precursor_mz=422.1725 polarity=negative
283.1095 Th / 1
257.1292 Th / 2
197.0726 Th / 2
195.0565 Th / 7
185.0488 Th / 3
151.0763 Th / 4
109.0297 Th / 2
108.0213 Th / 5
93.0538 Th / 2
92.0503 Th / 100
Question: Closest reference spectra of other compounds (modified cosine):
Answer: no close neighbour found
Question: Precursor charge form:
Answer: [M+HCOO]-
Question: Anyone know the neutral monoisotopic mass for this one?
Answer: 377.1739
Question: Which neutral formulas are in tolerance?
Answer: C22H23N3O3 (+0.9 ppm), C12H30ClFN5O3P (-4.2 ppm), C27H23NO (-9.7 ppm), C15H30ClF2NO5 (-10.0 ppm); 74 CHNOPSFCl formulas within 10 ppm
Question: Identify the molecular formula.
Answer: C22H23N3O3
Question: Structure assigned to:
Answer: 1-phenyl-3-{[2-(2-propoxyphenoxy)pyridin-3-yl]methyl}urea
Question: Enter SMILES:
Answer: CCCOc1ccccc1Oc1ncccc1CNC(=O)Nc1ccccc1
Question: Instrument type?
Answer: Bruker timsTOF Pro 2
Question: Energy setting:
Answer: 40 eV
Question: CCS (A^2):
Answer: 205.9
